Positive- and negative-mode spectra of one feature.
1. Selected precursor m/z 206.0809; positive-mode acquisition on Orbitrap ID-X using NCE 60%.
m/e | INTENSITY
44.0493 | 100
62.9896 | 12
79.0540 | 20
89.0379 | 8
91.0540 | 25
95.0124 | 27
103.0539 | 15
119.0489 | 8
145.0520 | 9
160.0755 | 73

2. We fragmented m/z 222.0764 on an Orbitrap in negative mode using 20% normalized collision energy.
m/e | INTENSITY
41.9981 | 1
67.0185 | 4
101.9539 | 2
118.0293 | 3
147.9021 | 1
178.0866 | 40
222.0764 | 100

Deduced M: 223.0842 from 206.0809 as [M+H-H2O]+, 223.0837 from 222.0764 as [M-H]-.
1. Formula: C11H13NO4
2. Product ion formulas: from the [M+H-H2O]+ precursor, 160.0755 C10H10NO+, 145.0520 C9H7NO+, 95.0124 C5H3O2+, 79.0540 C6H7+, 44.0493 C2H6N+
3. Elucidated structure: O=C(O)C1CCN(C(=O)c2ccco2)CC1
